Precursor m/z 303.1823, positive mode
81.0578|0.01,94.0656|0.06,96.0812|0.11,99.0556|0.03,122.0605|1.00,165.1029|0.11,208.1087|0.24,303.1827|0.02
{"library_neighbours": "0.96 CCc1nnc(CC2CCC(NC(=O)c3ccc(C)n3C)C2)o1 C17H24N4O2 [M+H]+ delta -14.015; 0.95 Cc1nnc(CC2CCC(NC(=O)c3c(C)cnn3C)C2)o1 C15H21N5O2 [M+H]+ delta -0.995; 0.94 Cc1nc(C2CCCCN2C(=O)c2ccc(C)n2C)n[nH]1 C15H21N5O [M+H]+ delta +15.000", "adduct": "[M+H]+", "formula": "C16H22N4O2", "fragments": "208.1087 C10H14N3O2+; 122.0605 C7H8NO+; 96.0812 C6H10N+", "smiles": "Cn1c(C)ccc1C(=O)NC1CCC(Cc2nnc(C)o2)C1", "instrument": "Bruker timsTOF Pro 2", "collision_energy": "20/40/60 eV combined", "ccs": "169.5"}
